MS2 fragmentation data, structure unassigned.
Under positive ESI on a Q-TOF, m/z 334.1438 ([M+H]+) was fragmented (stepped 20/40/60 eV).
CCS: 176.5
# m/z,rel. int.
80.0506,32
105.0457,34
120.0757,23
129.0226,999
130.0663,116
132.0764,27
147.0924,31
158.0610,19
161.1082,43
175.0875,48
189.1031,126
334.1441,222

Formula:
C16H20ClN5O
Structure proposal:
CN1C(=O)CC(CNCc2c(Cl)cnn2C)C1c1ccncc1
State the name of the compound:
(4S,5R)-4-({[(4-chloro-1-methyl-1H-pyrazol-5-yl)methyl]amino}methyl)-1-methyl-5-(pyridin-4-yl)pyrrolidin-2-one
